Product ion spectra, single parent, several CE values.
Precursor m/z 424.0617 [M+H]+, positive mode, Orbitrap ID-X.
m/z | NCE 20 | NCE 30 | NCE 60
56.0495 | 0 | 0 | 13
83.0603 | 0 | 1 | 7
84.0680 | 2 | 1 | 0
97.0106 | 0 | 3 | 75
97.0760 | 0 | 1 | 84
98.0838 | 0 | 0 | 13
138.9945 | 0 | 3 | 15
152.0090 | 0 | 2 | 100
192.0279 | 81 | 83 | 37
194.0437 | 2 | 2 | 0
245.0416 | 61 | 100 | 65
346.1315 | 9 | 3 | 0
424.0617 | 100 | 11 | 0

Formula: C18H18FN3O2S3
Smiles: O=S(=O)(c1cccs1)N1CCN(Cc2nc(-c3ccc(F)cc3)cs2)CC1
